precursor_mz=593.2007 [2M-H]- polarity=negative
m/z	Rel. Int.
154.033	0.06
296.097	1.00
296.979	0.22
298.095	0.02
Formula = C14H19NO4S
Precursor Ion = C28H37N2O8S2-
Fragments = 296.097 C14H18NO4S-; 154.033 C7H8NOS-
Groups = carboxylic acid; amide; thiophene
Name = 4-{[(4,5-dimethylthiophen-2-yl)formamido]methyl}oxane-4-carboxylic acid
Smiles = C1(CNC(=O)c2cc(C)c(C)s2)(C(=O)O)CCOCC1
Instrument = Bruker timsTOF Pro 2
Collision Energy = 20/40/60 eV combined
Ccs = 235.0
